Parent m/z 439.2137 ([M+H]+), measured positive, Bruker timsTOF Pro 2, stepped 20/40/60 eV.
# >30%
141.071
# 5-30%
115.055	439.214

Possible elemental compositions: C19H28ClFN8O (+1.3 ppm), C27H26N4O2 (+1.9 ppm), C18H36Cl2N6S (-8.0 ppm), C15H32ClN8O3P (+9.3 ppm); 148 CHNOPSFCl formulas within 10 ppm
What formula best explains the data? C27H26N4O2
Looking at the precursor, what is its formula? C27H27N4O2+
Structure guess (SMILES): O=C(c1ccc(=O)n(Cc2ccccc2)n1)N1CCN(Cc2cccc3ccccc23)CC1
